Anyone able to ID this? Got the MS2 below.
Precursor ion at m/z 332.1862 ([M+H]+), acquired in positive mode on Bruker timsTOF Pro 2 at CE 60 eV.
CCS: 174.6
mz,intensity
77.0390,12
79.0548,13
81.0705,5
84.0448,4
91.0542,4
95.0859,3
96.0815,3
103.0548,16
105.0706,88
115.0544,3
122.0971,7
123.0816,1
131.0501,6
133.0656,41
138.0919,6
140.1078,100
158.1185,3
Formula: C19H25NO4
Groups: carboxylic acid; amide; benzene ring; piperidine
Smiles: O=C(O)CCC1CCCCN1C(=O)CC1CCOc2ccccc21
